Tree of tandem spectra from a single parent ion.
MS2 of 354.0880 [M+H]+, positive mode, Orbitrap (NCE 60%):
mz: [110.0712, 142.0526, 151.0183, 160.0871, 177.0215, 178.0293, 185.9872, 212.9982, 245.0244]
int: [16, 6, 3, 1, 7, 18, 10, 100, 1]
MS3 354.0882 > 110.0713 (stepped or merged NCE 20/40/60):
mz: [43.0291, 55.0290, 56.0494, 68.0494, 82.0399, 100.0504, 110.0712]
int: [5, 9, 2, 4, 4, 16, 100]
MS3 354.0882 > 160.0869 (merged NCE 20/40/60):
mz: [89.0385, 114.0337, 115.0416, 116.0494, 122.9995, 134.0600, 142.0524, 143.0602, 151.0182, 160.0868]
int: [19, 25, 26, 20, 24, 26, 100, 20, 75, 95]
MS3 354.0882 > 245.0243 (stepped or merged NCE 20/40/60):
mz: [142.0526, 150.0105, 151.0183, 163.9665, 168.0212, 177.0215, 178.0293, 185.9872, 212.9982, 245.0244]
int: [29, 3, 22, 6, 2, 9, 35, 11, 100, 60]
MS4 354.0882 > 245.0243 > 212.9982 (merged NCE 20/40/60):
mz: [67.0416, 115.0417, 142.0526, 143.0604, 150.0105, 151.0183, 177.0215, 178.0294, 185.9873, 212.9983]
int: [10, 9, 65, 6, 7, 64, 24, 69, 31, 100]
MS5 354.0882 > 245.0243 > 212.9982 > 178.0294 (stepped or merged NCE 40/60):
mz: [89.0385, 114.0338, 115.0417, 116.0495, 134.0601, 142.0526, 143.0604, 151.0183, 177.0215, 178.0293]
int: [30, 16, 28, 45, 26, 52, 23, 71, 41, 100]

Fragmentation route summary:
C15H18Cl2N5O+ -(C10H10Cl2N2O)-> C5H8N3+
C15H18Cl2N5O+ -(C6H8Cl2N2O)-> C9H10N3+
C15H18Cl2N5O+ -(C5H7N3)-> C10H11Cl2N2O+ -(CH4O)-> C9H7Cl2N2+ -(Cl)-> C9H7ClN2+
Q: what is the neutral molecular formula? C15H17Cl2N5O
What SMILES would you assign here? COC1CC(c2nnc3n2CCC3)N(c2ncc(Cl)cc2Cl)C1
